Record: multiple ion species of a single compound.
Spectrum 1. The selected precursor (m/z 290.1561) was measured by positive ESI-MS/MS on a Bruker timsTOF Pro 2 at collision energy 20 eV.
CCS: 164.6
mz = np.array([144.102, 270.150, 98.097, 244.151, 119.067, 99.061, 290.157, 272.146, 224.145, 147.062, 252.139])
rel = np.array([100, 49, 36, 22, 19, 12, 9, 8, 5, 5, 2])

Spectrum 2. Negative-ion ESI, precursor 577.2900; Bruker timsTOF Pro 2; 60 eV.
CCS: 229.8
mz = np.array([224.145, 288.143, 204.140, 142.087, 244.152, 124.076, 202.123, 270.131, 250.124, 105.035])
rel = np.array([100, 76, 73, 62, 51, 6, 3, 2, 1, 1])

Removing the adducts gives 289.1488 from 290.1561 as [M+H]+, 289.1486 from 577.2900 as [2M-H]-.
FORMULA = C14H21F2NO3
FRAGMENTS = from the [M+H]+ precursor, 270.150 C14H21FNO3+; 244.151 C13H20F2NO+; 144.102 C7H14NO2+; 119.067 C6H9F2+; 98.097 C6H12N+
SMILES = CC1CCCN(C(=O)C2CCC(F)(F)CC2)C1C(=O)O
